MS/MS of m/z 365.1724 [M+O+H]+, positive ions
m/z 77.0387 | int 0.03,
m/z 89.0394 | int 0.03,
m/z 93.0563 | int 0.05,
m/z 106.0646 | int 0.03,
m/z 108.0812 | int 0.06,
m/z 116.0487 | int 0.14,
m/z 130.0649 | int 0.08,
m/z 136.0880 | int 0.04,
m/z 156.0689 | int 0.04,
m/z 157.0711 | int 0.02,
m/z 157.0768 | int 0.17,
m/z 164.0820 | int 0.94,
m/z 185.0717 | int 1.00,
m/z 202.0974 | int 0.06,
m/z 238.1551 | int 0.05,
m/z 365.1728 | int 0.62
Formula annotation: C19H20N6O
Which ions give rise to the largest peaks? 185.0717 C11H9N2O+, 164.0820 C8H10N3O+, 157.0768 C10H9N2+
Substructure-indicative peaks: 77.0387 = phenyl
double_bond_equivalents: 13
Give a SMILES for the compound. c1(C)ccnn1-c1ccc(C(=O)N2CCc3nnc(NC)cc3C2)cc1
Instrument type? Bruker timsTOF Pro 2
Collision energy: 20/40/60 eV combined
Collision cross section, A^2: 196.9
